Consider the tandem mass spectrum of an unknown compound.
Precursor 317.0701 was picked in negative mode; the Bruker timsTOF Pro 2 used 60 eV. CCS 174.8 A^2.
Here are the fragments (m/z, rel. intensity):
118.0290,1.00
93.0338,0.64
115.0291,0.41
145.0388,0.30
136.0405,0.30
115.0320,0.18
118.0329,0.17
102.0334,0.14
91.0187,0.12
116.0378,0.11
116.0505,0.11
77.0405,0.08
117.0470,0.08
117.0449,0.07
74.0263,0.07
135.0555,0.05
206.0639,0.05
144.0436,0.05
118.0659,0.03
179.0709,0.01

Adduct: [M-H]-
Neutral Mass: 318.0771
Formula: C16H15ClN2O3
Rdbe: 10
Smiles: NC(=O)c1ccccc1OCC(=O)NCc1cccc(Cl)c1
